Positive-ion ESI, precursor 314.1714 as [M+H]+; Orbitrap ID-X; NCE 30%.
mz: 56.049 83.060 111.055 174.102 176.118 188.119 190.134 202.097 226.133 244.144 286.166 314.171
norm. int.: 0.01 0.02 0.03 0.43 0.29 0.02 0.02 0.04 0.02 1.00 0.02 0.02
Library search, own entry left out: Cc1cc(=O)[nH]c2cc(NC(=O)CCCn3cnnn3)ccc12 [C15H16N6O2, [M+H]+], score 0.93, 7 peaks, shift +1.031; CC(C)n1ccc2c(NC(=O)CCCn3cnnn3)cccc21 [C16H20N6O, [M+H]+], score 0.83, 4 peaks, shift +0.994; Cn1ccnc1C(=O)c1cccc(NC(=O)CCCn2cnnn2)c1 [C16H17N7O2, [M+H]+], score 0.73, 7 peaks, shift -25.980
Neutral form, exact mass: 313.1651
Candidate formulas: C11H24FN3O6 (-2.5 ppm), C15H19N7O (-3.1 ppm), C9H24ClN7O3 (+3.9 ppm); 14 CHNOPSFCl formulas within 5 ppm
What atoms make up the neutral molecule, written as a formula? C15H19N7O
Fragmentation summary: 244.144 C14H18N3O+, 176.118 C10H14N3+, 174.102 C10H12N3+
Putative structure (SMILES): O=C(CCCn1cnnn1)Nc1ccc2nc(C(C)C)[nH]c2c1
